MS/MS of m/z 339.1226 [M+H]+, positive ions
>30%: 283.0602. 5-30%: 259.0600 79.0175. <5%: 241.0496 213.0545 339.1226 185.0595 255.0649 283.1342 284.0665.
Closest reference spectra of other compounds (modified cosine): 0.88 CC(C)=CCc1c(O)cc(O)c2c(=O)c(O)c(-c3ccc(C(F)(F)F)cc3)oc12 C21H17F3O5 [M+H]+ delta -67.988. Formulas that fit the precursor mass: C9H22F3N4O2PS (0.0 ppm), C20H18O5 (-0.3 ppm), C17H19FO6 (-3.7 ppm); 40 CHNOPSFCl formulas within 5 ppm. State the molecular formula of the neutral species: C20H18O5. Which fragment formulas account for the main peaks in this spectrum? 283.0602 C16H11O5+. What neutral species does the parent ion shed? C4H8 (butene) to 283.0602. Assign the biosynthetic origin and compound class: Shikimates and Phenylpropanoids > Isoflavonoids. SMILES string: CC(C)=CCc1c(O)cc(O)c2c(=O)c(-c3ccc(O)cc3)coc12. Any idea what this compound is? Lupiwighteone. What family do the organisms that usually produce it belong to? Fabaceae. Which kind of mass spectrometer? Orbitrap ID-X. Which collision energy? NCE 45.
